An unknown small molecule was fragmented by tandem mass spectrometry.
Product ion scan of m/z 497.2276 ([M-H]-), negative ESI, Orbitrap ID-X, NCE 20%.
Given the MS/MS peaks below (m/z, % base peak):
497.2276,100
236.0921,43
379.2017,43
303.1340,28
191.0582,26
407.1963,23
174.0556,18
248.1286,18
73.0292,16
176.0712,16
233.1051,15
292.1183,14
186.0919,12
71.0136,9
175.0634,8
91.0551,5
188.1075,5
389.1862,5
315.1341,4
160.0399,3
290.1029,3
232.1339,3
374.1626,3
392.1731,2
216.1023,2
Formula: C27H34N2O7
Groups: carboxylic acid; ester; amide; methoxy; secondary amine; benzene ring
Name: Moexipril
Smiles: CCOC(=O)C(CCc1ccccc1)NC(C)C(=O)N1Cc2cc(OC)c(OC)cc2CC1C(=O)O
